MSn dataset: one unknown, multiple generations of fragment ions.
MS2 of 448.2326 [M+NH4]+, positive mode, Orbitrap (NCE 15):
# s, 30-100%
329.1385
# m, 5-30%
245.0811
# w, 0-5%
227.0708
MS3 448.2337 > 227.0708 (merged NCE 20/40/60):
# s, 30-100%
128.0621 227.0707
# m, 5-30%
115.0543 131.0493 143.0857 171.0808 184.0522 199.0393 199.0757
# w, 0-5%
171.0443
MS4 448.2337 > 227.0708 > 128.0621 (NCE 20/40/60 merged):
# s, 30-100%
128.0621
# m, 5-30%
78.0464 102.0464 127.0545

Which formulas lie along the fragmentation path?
C24H34NO7+ -(C10H23NO4)-> C14H11O3+
Predicted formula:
C24H30O7
Chemical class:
Phenylpropanoids and polyketides > Coumarins and derivatives > Pyranocoumarins
Anyone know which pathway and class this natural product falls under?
Shikimates and Phenylpropanoids; Coumarins
What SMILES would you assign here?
CC(C)CC(=O)OC1c2c(ccc3ccc(=O)oc23)OC(C)(C)C1OC(=O)CC(C)C
